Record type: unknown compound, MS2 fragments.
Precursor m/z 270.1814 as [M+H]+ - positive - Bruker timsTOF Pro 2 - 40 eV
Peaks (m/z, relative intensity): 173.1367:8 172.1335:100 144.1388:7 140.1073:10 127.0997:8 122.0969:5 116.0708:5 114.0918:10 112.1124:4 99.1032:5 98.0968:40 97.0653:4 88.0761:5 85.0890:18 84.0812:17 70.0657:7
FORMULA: C13H23N3O3
SMILES: CCc1nnc(CN2CC(COC)OC(C)(C)C2)o1
NAME: 4-[(5-ethyl-1,3,4-oxadiazol-2-yl)methyl]-6-(methoxymethyl)-2,2-dimethylmorpholine
